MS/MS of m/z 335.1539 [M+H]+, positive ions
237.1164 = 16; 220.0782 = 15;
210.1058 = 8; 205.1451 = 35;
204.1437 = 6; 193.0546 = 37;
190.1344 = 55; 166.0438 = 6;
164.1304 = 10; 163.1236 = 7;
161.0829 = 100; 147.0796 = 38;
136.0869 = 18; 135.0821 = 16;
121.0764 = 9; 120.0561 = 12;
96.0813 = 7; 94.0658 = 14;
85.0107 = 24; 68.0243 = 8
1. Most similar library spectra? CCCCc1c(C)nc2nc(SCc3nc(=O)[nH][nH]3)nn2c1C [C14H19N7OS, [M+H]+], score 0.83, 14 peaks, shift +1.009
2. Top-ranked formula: C16H22N4O2S
3. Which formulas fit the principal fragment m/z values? 237.1164 C11H17N4S+; 205.1451 C11H17N4+; 193.0546 C8H9N4S+; 161.0829 C8H9N4+; 85.0107 C4H5S+
4. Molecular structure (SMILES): CCCCc1c(C)nc2nc(SC3CC(C)OC3=O)nn2c1C
5. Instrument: Bruker timsTOF Pro 2
6. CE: 60 eV
7. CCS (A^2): 181.2
